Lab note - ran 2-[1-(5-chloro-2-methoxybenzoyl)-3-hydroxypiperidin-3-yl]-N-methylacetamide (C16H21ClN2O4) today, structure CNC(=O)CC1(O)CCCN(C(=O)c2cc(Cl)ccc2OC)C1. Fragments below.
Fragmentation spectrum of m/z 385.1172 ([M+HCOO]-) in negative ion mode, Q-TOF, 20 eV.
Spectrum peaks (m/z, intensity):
> 30 %: m/z 234.0336 [C12H9ClNO2-]; 266.0598 [C13H13ClNO3-]; 339.1124 [C16H20ClN2O4-]
